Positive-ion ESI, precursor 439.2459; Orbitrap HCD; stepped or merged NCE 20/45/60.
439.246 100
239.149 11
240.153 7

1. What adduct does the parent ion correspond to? [M+Na]+
2. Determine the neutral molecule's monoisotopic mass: 416.2563
3. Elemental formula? C25H36O5
4. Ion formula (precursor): C25H36NaO5+
5. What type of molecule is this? Diterpenoids
6. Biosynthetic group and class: Terpenoids / Sesquiterpenoids
7. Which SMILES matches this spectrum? CC(C)=CCCC1(C)C=CC(OC(=O)C=C(C)C)C(C)(O)C=CC(=O)C(CO)=CC1
8. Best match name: vibsanin B
9. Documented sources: Viburnum odoratissimum, Viburnum suspensum
